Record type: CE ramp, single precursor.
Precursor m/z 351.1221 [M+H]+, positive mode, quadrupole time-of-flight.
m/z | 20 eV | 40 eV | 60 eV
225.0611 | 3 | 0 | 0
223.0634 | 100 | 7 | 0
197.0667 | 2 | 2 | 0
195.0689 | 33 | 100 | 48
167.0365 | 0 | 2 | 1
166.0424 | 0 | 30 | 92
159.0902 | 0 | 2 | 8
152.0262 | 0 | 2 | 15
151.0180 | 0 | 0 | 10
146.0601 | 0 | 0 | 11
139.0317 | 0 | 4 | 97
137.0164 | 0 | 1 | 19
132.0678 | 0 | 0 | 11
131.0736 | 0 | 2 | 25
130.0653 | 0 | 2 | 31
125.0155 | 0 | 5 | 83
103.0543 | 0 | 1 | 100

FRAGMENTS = 223.0634 C11H12ClN2O+, 195.0689 C10H12ClN2+, 166.0424 C9H9ClN+, 152.0262 C8H7ClN+, 146.0601 C9H8NO+, 137.0164 C8H6Cl+, 131.0736 C9H9N+, 130.0653 C9H8N+
FORMULA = C16H19ClN4O3
SMILES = COCCc1noc(CN2CCNC(=O)C2c2ccccc2Cl)n1
